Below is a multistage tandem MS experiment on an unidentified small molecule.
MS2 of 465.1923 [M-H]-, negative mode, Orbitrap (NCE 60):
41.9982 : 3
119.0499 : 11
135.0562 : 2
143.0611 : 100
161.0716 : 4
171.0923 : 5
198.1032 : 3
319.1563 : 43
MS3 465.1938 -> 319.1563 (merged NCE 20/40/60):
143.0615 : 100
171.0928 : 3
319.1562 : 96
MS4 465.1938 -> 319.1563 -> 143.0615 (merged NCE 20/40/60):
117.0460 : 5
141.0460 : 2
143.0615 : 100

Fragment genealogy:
C28H25N4O3- -(C9H6O2)-> C19H19N4O- -(C10H12N2O)-> C9H7N2-
Which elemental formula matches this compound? C28H26N4O3. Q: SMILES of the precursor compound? O=C(Nc1cccc(C(=O)N2CCC(c3c[nH]c4ncccc34)CC2)c1)C1Cc2ccccc2O1.
